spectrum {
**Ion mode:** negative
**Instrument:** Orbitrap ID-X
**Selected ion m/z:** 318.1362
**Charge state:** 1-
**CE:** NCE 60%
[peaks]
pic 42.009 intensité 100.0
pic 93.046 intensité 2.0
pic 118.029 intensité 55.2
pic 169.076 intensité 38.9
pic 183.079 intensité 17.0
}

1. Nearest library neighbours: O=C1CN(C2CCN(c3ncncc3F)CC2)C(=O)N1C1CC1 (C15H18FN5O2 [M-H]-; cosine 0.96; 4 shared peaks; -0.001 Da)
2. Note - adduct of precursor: [M-H]-
3. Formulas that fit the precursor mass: C18H17N5O (+0.5 ppm), C9H23ClFN5O4 (+3.8 ppm), C7H20ClF2N9O (-4.0 ppm); 18 CHNOPSFCl formulas within 5 ppm
4. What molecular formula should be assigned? C18H17N5O
5. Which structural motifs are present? methoxy; benzene ring; indole
6. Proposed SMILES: COc1ccc(-n2nnnc2-c2c[nH]c3c(C)c(C)ccc23)cc1
